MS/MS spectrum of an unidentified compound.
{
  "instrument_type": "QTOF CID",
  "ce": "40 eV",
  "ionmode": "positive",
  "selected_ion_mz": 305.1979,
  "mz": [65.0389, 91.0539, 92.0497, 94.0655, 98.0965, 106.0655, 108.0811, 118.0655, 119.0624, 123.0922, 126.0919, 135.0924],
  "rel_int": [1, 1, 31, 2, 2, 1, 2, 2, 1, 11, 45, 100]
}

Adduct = [M+H]+
Formula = C16H24N4O2
Groups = amide, lactam, aniline nitrogen, pyridine
Smiles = CCC(C(=O)NCc1cccnc1N(C)C)N1CCCC1=O
